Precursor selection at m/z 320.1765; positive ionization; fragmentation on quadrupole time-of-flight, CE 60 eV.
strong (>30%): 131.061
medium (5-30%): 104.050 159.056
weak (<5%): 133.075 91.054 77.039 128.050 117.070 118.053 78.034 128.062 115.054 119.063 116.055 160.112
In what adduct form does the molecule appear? [M+H]+
Top-ranked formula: C20H21N3O
Key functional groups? amide; benzene ring; pyridine; pyrrolidine
Any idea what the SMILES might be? C1(C)CC(c2ccccc2)CN1C(=O)Cc1c[nH]c2ncccc12
Which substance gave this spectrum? 1-(2-methyl-4-phenylpyrrolidin-1-yl)-2-{1H-pyrrolo[2,3-b]pyridin-3-yl}ethan-1-one
